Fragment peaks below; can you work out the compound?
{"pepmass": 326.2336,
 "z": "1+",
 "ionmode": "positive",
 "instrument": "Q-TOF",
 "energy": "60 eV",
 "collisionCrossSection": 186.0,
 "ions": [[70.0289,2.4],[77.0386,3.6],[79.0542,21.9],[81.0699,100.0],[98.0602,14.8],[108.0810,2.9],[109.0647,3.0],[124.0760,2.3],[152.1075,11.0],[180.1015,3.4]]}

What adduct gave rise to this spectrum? [M+H]+
Molecular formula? C18H31NO4
What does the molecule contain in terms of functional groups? ester, amide, methoxy
What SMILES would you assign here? COC(=O)C1CCC(C(=O)NCCOC2CCCCCC2)CC1
Name: methyl 4-{[2-(cycloheptyloxy)ethyl]carbamoyl}cyclohexane-1-carboxylate
